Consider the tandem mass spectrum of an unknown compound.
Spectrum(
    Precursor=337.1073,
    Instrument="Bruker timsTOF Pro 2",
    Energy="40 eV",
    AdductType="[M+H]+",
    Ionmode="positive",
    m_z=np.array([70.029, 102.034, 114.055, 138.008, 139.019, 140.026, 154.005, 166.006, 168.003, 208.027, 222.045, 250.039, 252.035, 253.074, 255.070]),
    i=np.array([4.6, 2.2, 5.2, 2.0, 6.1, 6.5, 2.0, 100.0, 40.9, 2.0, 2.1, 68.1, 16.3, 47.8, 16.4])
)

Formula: C15H17ClN4O3
Smiles: Cc1nc(CNc2ccc(C(=O)N3CCOCC3)c(Cl)c2)no1
